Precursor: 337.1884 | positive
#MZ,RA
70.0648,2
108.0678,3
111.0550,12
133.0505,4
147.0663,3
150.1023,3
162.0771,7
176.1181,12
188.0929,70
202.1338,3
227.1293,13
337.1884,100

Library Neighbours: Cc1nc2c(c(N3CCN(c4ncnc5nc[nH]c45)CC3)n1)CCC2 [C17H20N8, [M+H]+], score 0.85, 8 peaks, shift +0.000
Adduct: [M+H]+
Neutral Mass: 336.1811
Candidate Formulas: C17H20N8 (+0.1 ppm), C14H29N2O5P (-0.8 ppm), C16H30ClFN2S (+2.7 ppm), C16H24F4N2O (-4.0 ppm), C14H26F2N4OS (+4.7 ppm); 12 CHNOPSFCl formulas within 5 ppm
Formula: C17H20N8
Smiles: Cc1cc(N2CCN(c3ncnc4[nH]ncc34)CC2)nc(C2CC2)n1
Name: 2-cyclopropyl-4-methyl-6-(4-{1H-pyrazolo[3,4-d]pyrimidin-4-yl}piperazin-1-yl)pyrimidine
Instrument: Orbitrap ID-X
Collision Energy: NCE 20/45/60 merged
